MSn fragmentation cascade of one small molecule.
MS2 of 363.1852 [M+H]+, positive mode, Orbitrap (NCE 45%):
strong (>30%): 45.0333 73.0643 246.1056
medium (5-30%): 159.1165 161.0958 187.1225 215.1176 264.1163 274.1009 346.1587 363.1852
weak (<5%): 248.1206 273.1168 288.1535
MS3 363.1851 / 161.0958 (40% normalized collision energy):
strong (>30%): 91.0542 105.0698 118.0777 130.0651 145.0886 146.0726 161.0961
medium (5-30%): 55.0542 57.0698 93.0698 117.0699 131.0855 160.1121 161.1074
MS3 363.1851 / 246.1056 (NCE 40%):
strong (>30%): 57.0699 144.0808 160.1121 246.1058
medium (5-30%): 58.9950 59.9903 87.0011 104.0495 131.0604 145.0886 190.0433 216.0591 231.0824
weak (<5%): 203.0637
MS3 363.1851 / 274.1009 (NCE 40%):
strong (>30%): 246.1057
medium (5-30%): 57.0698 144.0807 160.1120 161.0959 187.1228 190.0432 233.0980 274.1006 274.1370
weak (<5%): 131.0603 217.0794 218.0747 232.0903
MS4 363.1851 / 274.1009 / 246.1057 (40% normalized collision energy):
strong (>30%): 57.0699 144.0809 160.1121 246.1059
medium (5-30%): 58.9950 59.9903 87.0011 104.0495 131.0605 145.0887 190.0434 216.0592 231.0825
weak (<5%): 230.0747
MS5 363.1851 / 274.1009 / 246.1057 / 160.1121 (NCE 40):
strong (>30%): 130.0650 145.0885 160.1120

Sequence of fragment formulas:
C18H27N4O2S+, minus C5H11NO2 gives C13H16N3S+
C18H27N4O2S+, minus C4H11NO gives C14H16N3OS+, minus CO gives C13H16N3S+
Determine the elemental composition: C18H26N4O2S
Putative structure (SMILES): C(CCOC)n1c(SCC(N)=O)nnc1-c1ccc(C(C)(C)C)cc1
